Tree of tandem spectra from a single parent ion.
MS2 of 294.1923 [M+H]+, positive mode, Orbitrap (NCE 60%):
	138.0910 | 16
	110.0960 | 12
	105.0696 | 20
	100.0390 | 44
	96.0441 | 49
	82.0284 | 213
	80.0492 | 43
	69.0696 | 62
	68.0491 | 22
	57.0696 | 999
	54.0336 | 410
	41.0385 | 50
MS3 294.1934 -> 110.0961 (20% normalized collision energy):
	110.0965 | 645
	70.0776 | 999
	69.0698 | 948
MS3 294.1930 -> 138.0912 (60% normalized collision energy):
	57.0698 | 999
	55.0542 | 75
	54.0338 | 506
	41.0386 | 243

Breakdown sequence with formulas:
C14H24N5O2+ -(C7H12N4O2)-> C7H12N+
C14H24N5O2+ -(C6H12N4O)-> C8H12NO+
From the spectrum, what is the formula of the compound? C14H23N5O2
What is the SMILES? COCC(N)Cc1cn(Cc2coc(C(C)(C)C)n2)nn1
